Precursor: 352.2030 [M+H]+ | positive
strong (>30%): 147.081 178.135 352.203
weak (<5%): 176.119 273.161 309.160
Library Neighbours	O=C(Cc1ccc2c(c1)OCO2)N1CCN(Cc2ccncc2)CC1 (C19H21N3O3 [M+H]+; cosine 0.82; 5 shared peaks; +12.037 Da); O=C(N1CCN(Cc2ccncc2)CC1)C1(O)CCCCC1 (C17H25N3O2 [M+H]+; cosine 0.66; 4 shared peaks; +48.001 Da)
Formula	C21H25N3O2
Groups	amide; methoxy; tertiary amine; benzene ring; pyridine; piperazine
Smiles	c1cc(CN2CCN(C(=O)C3CCc4cc(OC)ccc43)CC2)ccn1
Name	1-(5-methoxy-2,3-dihydro-1H-indene-1-carbonyl)-4-[(pyridin-4-yl)methyl]piperazine
Instrument	Bruker timsTOF Pro 2
Collision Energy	20 eV
Ccs	178.1
